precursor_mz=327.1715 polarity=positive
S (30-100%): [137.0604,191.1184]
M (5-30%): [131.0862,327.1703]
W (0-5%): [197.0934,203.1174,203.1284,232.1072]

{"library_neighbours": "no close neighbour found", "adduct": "[M+H]+", "formula": "C19H22N2O3", "fragments": "203.1174 C12H15N2O+, 197.0934 C9H13N2O3+, 191.1184 C11H15N2O+, 137.0604 C8H9O2+, 131.0862 C10H11+", "smiles": "COc1cc(CNC(=O)NC2(C)Cc3ccccc3C2)ccc1O", "name": "1-[(4-hydroxy-3-methoxyphenyl)methyl]-3-(2-methyl-2,3-dihydro-1H-inden-2-yl)urea", "instrument": "Bruker timsTOF Pro 2", "collision_energy": "20 eV", "ccs": "177.1"}
